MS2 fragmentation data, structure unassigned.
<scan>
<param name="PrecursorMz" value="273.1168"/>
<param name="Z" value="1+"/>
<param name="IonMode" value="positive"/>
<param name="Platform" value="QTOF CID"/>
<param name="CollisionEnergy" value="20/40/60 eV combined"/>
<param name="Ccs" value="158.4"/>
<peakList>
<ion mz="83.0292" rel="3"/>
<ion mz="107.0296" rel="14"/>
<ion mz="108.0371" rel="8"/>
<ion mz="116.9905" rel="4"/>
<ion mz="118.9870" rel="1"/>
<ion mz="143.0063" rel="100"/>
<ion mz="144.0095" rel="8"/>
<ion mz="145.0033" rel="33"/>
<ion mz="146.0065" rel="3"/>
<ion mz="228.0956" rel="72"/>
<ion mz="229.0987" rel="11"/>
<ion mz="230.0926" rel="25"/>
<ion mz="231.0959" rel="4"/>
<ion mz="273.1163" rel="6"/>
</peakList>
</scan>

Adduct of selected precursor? [M+H]+
Neutral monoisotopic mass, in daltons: 272.1092
Molecular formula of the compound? C13H18ClFN2O
How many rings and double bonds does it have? 5
What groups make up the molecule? amide; secondary amine; benzene ring; aryl fluoride; aryl chloride
Proposed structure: CC(C)(C)C(NCc1cc(F)ccc1Cl)C(N)=O
